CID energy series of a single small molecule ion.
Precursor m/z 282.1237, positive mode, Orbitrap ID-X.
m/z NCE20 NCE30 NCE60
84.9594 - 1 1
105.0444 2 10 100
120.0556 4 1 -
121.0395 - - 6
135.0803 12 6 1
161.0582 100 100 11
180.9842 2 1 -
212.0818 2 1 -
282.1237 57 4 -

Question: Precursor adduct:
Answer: [M+H]+
Question: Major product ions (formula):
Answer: 161.0582 C8H7N3O+, 135.0803 C9H11O+
Question: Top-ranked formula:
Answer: C16H15N3O2
Question: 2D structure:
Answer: Cc1cc(C)cc(OCc2nc(-c3cccnc3)no2)c1
